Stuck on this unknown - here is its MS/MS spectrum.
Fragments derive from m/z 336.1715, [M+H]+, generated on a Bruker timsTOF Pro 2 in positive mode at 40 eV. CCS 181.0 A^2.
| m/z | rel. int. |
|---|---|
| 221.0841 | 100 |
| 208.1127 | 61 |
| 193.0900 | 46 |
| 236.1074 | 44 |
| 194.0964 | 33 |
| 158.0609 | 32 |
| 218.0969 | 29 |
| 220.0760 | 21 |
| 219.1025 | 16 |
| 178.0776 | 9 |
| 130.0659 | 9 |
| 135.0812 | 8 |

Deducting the [M+H]+ adduct from the precursor gives 336.1715 - 1.0073 = 335.1642 Da.
Mass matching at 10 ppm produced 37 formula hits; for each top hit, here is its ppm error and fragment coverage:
C20H21N3O2 +2.5 ppm, 100%
C12H25N5O4S +4.5 ppm, 90%
C13H18FN9O +7.1 ppm, 100%
Candidate C20H21N3O2 preferred (+2.5 ppm, RDBE 12); candidates such as C13H18FN9O achieve the same coverage only with more heteroatom kinds.
Working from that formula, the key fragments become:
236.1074 C16H14NO+, loss of C4H8N2O
221.0841 C15H11NO+, loss of C5H11N2O
218.0969 C16H12N+, loss of C4H10N2O2
208.1127 C15H14N+, loss of C5H8N2O2
194.0964 C14H12N+, loss of C6H10N2O2
193.0900 C14H11N+, loss of C6H11N2O2
158.0609 C10H8NO+, loss of C10H14N2O
Substructure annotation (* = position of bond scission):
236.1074 *Cc1cccc(NC(=O)C(*)(C)c2ccccc2)c1
221.0841 *c1cccc(NC(=O)C(*)(C)c2ccccc2)c1
Answer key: 2-methoxy-2-phenyl-N-{3-[(1H-pyrazol-1-yl)methyl]phenyl}propanamide (C20H21N3O2); SMILES COC(C)(C(=O)Nc1cccc(Cn2cccn2)c1)c1ccccc1
